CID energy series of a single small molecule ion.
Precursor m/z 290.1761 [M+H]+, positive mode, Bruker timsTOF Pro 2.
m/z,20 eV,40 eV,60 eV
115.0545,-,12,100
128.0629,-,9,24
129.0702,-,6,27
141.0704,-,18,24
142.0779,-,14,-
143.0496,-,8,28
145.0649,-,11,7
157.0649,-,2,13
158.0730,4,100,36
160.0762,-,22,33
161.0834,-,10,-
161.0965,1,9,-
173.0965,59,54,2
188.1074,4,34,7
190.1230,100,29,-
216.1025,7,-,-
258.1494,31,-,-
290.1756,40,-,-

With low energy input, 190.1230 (C12H16NO+) is the prominent product ion; with high energy input, 115.0545 (C9H7+) is.
- Fragment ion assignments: 258.1494 C16H20NO2+, 190.1230 C12H16NO+, 188.1074 C12H14NO+, 173.0965 C12H13O+, 161.0834 C10H11NO+, 160.0762 C10H10NO+, 158.0730 C11H10O+, 157.0649 C11H9O+
- Identify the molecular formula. C17H23NO3
- Structure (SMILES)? COc1ccc2c(c1)C1(CC1)CN(C(=O)CC(C)OC)C2
